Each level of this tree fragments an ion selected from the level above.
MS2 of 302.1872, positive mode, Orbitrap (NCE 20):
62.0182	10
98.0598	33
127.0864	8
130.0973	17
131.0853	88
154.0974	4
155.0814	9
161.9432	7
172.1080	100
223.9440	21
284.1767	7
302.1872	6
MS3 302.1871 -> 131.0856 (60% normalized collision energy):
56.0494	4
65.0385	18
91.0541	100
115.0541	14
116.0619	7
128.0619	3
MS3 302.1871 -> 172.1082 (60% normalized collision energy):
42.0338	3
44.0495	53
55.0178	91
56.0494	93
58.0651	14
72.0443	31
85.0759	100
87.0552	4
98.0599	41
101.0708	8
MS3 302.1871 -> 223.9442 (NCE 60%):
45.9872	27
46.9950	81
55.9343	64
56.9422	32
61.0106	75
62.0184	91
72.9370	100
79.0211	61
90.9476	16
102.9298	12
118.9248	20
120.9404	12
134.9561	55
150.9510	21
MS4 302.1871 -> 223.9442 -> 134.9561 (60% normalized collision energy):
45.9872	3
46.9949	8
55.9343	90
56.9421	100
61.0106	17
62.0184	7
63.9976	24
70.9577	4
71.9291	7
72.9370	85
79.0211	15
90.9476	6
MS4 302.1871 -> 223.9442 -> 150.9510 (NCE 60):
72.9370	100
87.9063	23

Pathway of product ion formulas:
C17H24N3O2+ -(C7H13N3O2)-> C10H11+
C17H24N3O2+ -(C10H10)-> C7H14N3O2+
{"adduct": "[M+H]+", "formula": "C17H23N3O2", "smiles": "c1ccc2c(c1)C(NC(=O)CN1CCNC(=O)CC1)CCC2"}
